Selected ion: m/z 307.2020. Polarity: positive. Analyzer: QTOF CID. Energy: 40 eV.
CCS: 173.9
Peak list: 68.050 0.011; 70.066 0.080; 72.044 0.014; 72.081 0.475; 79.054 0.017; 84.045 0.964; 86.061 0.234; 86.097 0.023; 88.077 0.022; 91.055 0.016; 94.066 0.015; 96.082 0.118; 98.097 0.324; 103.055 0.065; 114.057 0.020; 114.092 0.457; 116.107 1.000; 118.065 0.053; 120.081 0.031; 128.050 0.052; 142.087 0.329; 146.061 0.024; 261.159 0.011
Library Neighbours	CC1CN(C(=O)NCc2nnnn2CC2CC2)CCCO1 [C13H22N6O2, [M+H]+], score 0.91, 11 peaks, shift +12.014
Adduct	[M+H]+
Candidate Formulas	C17H26N2O3 (+1.2 ppm), C16H31ClO3 (-4.7 ppm), C10H23FN8O2 (+6.3 ppm); 14 CHNOPSFCl formulas within 10 ppm
Formula	C17H26N2O3
Fragments	142.087 C7H12NO2+, 116.107 C6H14NO+, 114.092 C6H12NO+, 98.097 C6H12N+, 96.082 C6H10N+, 86.061 C4H8NO+, 84.045 C4H6NO+, 72.081 C4H10N+
Smiles	C1C(C)OCCCN1C(=O)NCC(OCC)c1ccccc1
